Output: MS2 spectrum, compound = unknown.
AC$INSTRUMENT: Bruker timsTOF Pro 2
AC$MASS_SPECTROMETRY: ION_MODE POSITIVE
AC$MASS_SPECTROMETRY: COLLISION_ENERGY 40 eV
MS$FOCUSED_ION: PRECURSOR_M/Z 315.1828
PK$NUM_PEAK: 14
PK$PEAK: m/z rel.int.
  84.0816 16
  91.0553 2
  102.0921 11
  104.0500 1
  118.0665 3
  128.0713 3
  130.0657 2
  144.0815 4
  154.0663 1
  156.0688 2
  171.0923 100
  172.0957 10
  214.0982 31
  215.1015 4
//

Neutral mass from [M+H]+: 315.1828 - 1.0073 = 314.1755 Da.
Against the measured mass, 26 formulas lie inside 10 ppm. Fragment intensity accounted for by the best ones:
C8H24FN8O2P +3.6 ppm, 96%
C17H22N4O2 +4.0 ppm, 96%
C9H26N6O4S +6.0 ppm, 84%
C10H19FN10O +8.9 ppm, 96%
Tied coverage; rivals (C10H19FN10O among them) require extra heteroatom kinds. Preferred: C17H22N4O2, +4.0 ppm, RDBE 9.
Fragment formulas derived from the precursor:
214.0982 C12H12N3O+, loss of C5H11NO
171.0923 C11H11N2+, loss of C6H12N2O2
102.0921 C5H12NO+, loss of C12H11N3O
84.0816 C5H10N+, loss of C12H13N3O2; tetrahydropyridinium (piperidine type)
Answer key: 3-hydroxy-N-[2-(1-phenyl-1H-pyrazol-3-yl)ethyl]piperidine-1-carboxamide (C17H22N4O2); SMILES O=C(NCCc1ccn(-c2ccccc2)n1)N1CCCC(O)C1
